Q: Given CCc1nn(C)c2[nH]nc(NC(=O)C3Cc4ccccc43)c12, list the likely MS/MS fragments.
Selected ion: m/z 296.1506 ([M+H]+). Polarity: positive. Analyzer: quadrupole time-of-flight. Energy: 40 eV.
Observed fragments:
(91.055 83)
(117.058 5)
(118.066 25)
(119.052 100)
(123.067 12)
(128.050 10)
(130.065 18)
(146.060 9)
(147.068 5)
(149.083 31)
(151.098 17)
(237.114 20)
CCS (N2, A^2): 175.6
